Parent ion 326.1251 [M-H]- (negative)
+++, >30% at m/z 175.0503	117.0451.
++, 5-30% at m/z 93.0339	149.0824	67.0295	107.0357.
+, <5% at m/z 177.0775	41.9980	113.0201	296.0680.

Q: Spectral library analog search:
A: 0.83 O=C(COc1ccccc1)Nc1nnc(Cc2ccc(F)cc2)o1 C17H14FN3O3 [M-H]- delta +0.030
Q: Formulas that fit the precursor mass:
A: C12H21F3N3O2P (+0.1 ppm), C10H18N9O2P (+0.8 ppm), C16H17N5O3 (-2.3 ppm), C8H19ClFN9O2 (-3.2 ppm), C9H22N5O6P (+4.9 ppm); 21 CHNOPSFCl formulas within 5 ppm
Q: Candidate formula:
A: C16H17N5O3
Q: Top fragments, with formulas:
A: 177.0775 C8H9N4O-, 149.0824 C7H9N4-, 107.0357 C4H3N4-, 93.0339 C6H5O-, 67.0295 C3H3N2-
Q: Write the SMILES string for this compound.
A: CC(C)n1nccc1-c1nnc(NC(=O)COc2ccccc2)o1
Q: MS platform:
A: Orbitrap ID-X
Q: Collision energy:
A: NCE 45
